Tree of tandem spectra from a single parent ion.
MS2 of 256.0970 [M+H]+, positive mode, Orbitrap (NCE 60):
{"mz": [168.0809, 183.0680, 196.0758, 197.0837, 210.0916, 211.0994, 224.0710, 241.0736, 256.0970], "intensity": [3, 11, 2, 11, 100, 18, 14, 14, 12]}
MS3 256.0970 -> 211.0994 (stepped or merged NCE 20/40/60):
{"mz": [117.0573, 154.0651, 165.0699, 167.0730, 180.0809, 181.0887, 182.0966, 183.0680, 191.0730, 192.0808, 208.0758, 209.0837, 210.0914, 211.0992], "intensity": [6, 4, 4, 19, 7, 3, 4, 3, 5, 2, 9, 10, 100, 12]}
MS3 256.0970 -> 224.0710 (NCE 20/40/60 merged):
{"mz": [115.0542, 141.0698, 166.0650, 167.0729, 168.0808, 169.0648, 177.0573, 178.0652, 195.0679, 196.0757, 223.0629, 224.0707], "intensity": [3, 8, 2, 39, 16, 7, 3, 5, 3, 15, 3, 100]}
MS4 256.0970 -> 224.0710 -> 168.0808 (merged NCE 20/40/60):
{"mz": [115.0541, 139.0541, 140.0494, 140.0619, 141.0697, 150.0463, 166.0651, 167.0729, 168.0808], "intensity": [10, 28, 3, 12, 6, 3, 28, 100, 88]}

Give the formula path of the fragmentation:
C15H14NO3+ -(CHO2)-> C14H13NO+
C15H14NO3+ -(CH4O)-> C14H10NO2+ -(C2O2)-> C12H10N+
- MolecularFormula: C15H13NO3
- What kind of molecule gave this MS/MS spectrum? Organoheterocyclic compounds > Benzopyrans > 1-benzopyrans
- Inferred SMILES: CC(C(=O)O)c1ccc2c(c1)Cc1cccnc1O2
- Which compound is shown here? pranoprofen
